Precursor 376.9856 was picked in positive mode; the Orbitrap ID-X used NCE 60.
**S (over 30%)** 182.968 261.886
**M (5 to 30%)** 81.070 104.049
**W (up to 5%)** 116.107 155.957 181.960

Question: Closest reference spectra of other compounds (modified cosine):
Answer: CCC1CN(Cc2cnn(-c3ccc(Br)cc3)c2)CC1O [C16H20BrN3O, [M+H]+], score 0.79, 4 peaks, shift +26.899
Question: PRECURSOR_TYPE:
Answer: [M+H]+
Question: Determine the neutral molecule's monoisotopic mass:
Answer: 375.9786
Question: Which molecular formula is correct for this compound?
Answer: C13H18Br2N2O
Question: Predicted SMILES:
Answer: Nc1c(Br)cc(Br)cc1CNC1CCC(O)CC1
